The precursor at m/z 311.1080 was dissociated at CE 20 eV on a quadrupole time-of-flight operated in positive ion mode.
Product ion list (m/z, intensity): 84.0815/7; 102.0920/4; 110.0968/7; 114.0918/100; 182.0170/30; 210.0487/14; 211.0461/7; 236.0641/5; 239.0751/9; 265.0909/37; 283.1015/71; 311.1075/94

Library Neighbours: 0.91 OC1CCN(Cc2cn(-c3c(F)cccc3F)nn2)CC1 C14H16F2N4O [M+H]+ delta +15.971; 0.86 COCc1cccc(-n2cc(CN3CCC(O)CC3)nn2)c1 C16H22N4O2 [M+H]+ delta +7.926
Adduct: [M+H]+
Candidate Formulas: C12H23O5PS (+1.1 ppm), C13H21Cl2FN2O (-2.5 ppm), C14H16ClFN4O (+3.4 ppm), C12H20F2N2OS2 (+7.1 ppm), C9H19ClN6O2S (+9.2 ppm); 54 CHNOPSFCl formulas within 10 ppm
Formula: C14H16ClFN4O
Precursor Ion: C14H17ClFN4O+
Fragments: 114.0918 C6H12NO+, 102.0920 C5H12NO+, 84.0815 C5H10N+
Smiles: C1CN(Cc2cn(-c3ccc(Cl)cc3F)nn2)CCC1O
Name: 1-{[1-(4-chloro-2-fluorophenyl)-1H-1,2,3-triazol-4-yl]methyl}piperidin-4-ol
